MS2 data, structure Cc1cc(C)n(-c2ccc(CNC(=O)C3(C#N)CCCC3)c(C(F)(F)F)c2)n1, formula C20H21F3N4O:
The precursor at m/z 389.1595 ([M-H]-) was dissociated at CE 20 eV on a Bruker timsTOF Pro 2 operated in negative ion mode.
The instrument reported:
major (30-100%)	389.1599, 294.0859, 94.0668
moderate (5-30%)	274.0799
minor (0-5%)	239.0799
